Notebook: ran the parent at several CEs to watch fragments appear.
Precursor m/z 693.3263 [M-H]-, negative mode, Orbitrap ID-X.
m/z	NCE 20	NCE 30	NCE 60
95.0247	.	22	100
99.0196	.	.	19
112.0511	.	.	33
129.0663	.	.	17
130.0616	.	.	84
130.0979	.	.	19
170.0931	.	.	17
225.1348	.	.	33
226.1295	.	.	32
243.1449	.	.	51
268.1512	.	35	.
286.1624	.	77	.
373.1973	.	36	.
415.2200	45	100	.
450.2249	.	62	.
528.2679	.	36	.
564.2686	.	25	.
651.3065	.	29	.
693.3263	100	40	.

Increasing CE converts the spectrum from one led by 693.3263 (C33H42FN10O6-) to one led by 95.0247 (C4H3N2O-).
1. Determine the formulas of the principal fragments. 564.2686 C27H34N9O5-; 528.2679 C24H34N9O5-; 286.1624 C10H20N7O3-; 170.0931 C7H12N3O2-; 130.0979 C5H12N3O-; 130.0616 C4H8N3O2-; 129.0663 C5H9N2O2-; 112.0511 C4H6N3O-
2. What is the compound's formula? C33H43FN10O6
3. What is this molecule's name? Nemifitide
4. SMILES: NC(=O)C(Cc1c[nH]c2ccccc12)NC(=O)CNC(=O)C(CCCN=C(N)N)NC(=O)C1CC(O)CN1C(=O)C(N)Cc1ccc(F)cc1
